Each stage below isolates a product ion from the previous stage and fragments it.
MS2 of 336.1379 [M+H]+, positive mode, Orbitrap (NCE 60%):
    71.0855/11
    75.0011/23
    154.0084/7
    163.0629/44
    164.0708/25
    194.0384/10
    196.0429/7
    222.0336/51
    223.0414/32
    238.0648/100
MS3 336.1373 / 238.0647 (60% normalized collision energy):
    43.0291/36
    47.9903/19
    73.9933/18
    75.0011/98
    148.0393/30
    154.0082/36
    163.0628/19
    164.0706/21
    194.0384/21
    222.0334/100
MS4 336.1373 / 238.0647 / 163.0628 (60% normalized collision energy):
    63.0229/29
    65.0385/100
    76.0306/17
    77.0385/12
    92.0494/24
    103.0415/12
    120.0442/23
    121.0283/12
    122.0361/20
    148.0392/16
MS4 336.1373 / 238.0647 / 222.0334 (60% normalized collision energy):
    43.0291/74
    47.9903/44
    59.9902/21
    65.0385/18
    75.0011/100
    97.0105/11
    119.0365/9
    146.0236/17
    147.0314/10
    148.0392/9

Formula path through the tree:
C16H22N3O3S+, minus C6H10O gives C10H12N3O2S+, minus CH4 gives C9H8N3O2S+
1. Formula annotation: C16H21N3O3S
2. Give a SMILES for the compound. c1(OC)ccc(-c2nnc(NC(=O)C(CC)CC)s2)cc1OC
